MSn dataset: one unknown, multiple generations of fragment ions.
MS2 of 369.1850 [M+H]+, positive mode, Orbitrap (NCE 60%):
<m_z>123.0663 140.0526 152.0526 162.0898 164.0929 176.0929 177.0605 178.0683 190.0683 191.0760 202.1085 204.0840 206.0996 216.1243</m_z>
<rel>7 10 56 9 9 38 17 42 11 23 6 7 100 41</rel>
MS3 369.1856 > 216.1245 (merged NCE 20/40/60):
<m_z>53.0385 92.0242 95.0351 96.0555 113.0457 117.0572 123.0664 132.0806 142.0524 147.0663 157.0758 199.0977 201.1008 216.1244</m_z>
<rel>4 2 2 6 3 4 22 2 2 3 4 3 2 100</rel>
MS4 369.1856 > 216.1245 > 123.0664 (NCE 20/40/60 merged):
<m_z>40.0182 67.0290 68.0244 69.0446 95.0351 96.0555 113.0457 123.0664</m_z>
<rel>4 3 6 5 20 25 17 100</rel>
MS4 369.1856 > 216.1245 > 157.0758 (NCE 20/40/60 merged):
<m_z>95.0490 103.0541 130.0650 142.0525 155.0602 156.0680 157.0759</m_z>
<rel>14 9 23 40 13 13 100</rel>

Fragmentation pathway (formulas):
C19H25N6S+ -(C8H11NS)-> C11H14N5+ -(CH5N3)-> C10H9N2+
- So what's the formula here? C19H24N6S
- Output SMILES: CCc1cc(N2CCCC(c3nc4c(s3)CCCC4)C2)n2ncnc2n1
